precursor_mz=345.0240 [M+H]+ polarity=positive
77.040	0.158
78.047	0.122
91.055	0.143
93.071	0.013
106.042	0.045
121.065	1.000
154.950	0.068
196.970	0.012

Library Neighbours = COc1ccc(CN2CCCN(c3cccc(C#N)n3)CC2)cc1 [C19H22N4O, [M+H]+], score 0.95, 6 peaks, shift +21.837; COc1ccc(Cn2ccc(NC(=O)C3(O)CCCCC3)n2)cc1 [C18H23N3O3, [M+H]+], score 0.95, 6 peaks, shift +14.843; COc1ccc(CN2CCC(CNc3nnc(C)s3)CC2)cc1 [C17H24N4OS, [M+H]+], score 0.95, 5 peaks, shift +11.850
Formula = C16H13BrN2O2
Fragments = 154.950 C6H4Br+; 121.065 C8H9O+; 91.055 C7H7+; 78.047 C6H6+; 77.040 C6H5+
Smiles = c1(-c2noc(Cc3ccc(OC)cc3)n2)ccc(Br)cc1
Instrument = Bruker timsTOF Pro 2
Collision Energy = 60 eV
Ccs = 174.2
